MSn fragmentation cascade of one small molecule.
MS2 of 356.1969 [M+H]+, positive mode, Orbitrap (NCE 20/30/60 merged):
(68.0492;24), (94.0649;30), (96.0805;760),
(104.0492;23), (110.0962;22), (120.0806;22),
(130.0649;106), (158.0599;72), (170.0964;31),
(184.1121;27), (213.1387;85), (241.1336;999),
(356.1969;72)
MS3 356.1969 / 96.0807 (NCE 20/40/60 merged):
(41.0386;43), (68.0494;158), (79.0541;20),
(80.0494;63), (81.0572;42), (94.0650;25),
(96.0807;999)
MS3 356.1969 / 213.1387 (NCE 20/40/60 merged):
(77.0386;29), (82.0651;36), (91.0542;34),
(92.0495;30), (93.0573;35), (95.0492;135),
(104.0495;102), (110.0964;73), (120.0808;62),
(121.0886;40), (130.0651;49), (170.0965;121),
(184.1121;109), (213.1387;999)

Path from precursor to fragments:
C20H26N3O3+, minus C14H16N2O3 gives C6H10N+
C20H26N3O3+, minus C6H9NO3 gives C14H17N2+
1. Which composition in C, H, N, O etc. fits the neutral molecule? C20H25N3O3
2. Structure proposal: O=C(C1CCCCN1Cc1cc(-c2ccccc2)no1)N1CCOCC1
